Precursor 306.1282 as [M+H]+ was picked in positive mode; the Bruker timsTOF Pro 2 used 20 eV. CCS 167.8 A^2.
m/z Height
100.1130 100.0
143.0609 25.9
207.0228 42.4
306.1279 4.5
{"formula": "C15H19N3O2S", "fragments": "207.0228 C9H7N2O2S+; 143.0609 C9H7N2+; 100.1130 C6H14N+", "smiles": "CC1CCN(S(=O)(=O)Nc2cccc3cccnc23)CC1", "name": "4-methyl-N-(8-quinolinyl)-1-piperidinesulfonamide"}
